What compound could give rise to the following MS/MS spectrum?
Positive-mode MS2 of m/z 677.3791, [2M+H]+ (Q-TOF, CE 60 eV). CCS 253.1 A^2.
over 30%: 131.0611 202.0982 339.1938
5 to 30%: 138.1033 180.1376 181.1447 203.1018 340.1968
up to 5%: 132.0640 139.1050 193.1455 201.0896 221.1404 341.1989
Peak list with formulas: 339.1938 C18H23N6O+; 202.0982 C11H12N3O+; 131.0611 C8H7N2+. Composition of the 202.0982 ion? C11H12N3O+. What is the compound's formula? C18H22N6O. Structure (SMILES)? CC(C)c1nnc2n1CCN(C(=O)Cn1ncc3ccccc31)C2C.
